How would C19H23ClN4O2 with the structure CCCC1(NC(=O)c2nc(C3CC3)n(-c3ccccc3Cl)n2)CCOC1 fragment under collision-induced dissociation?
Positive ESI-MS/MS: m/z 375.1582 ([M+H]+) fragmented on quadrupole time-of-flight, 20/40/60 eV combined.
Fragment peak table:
abundant (> 30 %): 246.044,263.071,375.159. less abundant (5–30 %): 99.001,111.001,113.097,151.007,264.066. low abundance (≤ 5 %): 139.006,179.001,245.060.
CCS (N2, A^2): 192.6
